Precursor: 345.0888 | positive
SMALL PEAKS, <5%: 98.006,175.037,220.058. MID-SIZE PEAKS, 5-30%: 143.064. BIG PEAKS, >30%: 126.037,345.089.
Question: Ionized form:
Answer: [M+H]+
Question: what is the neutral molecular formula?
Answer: C15H15F3N2O2S
Question: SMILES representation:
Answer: CCC(NC(=O)Cc1cccc(OC(F)(F)F)c1)c1nccs1
Question: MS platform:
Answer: Bruker timsTOF Pro 2
Question: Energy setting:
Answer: 20 eV
Question: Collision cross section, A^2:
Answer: 172.2
